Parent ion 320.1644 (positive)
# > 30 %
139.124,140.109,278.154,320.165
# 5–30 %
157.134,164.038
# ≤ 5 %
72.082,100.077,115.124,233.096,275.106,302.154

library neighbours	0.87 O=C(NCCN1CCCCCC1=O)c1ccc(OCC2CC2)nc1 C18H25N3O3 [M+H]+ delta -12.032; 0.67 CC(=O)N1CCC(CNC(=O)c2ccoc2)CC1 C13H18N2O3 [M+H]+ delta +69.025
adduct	[M+H]+
candidate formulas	C13H25N3O4S (+1.7 ppm), C16H24F3NS (-3.2 ppm), C11H22FN7OS (-6.1 ppm), C19H20F3N (+7.3 ppm), C15H23F2NO4 (-7.5 ppm); 30 CHNOPSFCl formulas within 10 ppm
formula	C13H25N3O4S
fragments	278.154 C11H24N3O3S+, 164.038 C5H10NO3S+, 157.134 C8H17N2O+, 140.109 C8H14NO+, 139.124 C8H15N2+
smiles	CC(=O)N1CCN(S(=O)(=O)C(C)C(=O)N(C)C)C(C)(C)C1
instrument	Bruker timsTOF Pro 2
collision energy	20 eV
ccs	163.6
